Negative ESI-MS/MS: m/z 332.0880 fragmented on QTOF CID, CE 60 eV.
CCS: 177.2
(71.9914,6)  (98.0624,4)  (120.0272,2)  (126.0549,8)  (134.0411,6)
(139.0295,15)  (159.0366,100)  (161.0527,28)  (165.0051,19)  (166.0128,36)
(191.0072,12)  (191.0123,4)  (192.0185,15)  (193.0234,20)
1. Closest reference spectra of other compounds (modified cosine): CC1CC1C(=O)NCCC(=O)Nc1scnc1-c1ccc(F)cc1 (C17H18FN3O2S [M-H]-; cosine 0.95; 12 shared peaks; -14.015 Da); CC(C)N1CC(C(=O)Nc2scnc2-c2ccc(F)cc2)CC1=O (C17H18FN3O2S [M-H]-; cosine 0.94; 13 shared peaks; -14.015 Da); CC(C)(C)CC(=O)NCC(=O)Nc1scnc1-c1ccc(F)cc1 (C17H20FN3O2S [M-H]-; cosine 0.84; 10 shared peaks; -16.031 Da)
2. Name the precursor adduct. [M-H]-
3. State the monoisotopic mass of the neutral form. 333.0947
4. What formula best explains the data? C16H16FN3O2S
5. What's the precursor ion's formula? C16H15FN3O2S-
6. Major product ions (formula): 193.0234 C9H6FN2S-; 191.0072 C9H4FN2S-; 126.0549 C6H8NO2-; 98.0624 C5H8NO-
7. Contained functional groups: amide; lactam; benzene ring; thiazole; aryl fluoride
8. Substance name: 1-ethyl-N-[4-(4-fluorophenyl)-1,3-thiazol-5-yl]-5-oxopyrrolidine-3-carboxamide
9. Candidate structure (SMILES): CCN1CC(C(=O)Nc2scnc2-c2ccc(F)cc2)CC1=O
